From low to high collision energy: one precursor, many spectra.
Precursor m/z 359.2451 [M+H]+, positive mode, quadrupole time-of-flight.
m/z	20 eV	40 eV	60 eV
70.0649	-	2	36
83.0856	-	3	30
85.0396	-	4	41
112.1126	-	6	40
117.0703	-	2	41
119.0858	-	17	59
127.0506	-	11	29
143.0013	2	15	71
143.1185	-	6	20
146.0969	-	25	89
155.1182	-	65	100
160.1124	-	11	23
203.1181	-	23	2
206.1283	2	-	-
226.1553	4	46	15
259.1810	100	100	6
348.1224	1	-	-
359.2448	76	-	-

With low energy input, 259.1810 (C16H23N2O+) is the prominent product ion; with high energy input, 155.1182 (C8H15N2O+) is.
{"fragments": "259.1810 C16H23N2O+; 226.1553 C11H20N3O2+; 203.1181 C12H15N2O+; 160.1124 C11H14N+; 155.1182 C8H15N2O+; 146.0969 C10H12N+; 143.1185 C7H15N2O+; 127.0506 C5H7N2O2+", "formula": "C20H30N4O2", "smiles": "CC(C)(C)C(CN1CCc2ccccc2C1)NC(=O)N1CC(C(N)=O)C1"}
